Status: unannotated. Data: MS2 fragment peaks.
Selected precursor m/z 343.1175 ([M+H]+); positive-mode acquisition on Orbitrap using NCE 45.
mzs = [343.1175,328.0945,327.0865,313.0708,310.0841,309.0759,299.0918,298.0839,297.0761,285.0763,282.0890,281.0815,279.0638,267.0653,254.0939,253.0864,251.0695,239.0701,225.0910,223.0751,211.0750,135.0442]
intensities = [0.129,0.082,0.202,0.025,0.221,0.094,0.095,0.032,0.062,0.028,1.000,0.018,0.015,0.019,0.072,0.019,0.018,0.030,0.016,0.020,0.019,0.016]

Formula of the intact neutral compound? C19H18O6. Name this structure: Tetramethylkaempferol. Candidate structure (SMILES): COc1ccc(-c2oc3cc(OC)cc(OC)c3c(=O)c2OC)cc1. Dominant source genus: Kaempferia.
